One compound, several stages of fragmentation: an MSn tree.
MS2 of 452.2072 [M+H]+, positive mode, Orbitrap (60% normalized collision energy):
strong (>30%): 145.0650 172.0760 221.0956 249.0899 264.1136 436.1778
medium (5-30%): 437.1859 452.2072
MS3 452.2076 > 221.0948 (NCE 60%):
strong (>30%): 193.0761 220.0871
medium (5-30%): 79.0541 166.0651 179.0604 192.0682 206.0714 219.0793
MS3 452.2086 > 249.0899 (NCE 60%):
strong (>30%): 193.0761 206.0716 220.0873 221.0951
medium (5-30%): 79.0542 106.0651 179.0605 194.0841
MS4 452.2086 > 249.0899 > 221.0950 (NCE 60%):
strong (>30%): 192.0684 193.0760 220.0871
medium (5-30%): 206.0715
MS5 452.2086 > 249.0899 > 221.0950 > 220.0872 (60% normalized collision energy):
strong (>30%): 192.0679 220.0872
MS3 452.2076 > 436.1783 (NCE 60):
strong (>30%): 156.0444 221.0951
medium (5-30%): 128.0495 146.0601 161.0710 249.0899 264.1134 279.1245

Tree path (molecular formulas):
C27H26N5O2+ -(C13H15N2O2)-> C14H11N3+
C27H26N5O2+ -(CH4)-> C26H22N5O2+
1. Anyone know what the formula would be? C27H25N5O2
2. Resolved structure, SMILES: n1cnc2cc(OC)ccc2c1Nc1cc(NC(=O)c2cccc(C(C)(C)C#N)c2)ccc1C
